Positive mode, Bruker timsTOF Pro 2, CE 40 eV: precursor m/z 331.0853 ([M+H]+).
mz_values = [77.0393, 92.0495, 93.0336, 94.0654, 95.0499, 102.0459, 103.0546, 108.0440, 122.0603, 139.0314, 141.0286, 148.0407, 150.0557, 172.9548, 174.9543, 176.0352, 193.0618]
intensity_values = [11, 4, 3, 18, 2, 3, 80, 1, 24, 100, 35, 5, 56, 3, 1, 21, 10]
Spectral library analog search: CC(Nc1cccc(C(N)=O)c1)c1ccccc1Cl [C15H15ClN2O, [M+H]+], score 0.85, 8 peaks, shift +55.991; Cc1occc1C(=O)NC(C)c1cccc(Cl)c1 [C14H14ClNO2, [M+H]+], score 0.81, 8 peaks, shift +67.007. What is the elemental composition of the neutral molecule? C17H15ClN2O3. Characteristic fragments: 77.0393 = phenyl. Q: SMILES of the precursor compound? CC(NC(=O)c1ccc2c(c1)NC(=O)CO2)c1cccc(Cl)c1.
